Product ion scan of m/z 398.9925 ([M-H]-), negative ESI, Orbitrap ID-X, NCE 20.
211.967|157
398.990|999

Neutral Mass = 399.9993
Formula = C17H9Cl2F3N2O2
Precursor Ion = C17H8Cl2F3N2O2-
Fragments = 211.967 C9H4Cl2NO-
Groups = amide, nitrile, benzene ring, trifluoromethyl, aryl chloride
Smiles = N#CC(C(=O)Nc1ccc(C(F)(F)F)cc1)=C(O)c1cc(Cl)cc(Cl)c1
Name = TPC2-A1-N
